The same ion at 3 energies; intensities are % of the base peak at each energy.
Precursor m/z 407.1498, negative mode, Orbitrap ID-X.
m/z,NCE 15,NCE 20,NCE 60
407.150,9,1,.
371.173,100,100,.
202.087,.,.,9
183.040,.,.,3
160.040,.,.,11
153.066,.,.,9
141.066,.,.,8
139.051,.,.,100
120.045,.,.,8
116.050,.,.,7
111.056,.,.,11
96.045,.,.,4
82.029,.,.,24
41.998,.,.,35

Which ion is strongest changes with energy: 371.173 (C19H23N4O4-) at the low end, 139.051 (C6H7N2O2-) at the high end.
Question: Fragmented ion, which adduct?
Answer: [M+Cl]-
Question: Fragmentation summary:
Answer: 371.173 C19H23N4O4-; 160.040 C9H6NO2-; 139.051 C6H7N2O2-; 111.056 C5H7N2O-; 41.998 CNO-
Question: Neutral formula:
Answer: C19H24N4O4
Question: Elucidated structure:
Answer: N(Cc1cc(=O)n(C)c(=O)n1C)C(=O)C(NC(=O)c1ccccc1)C(C)C
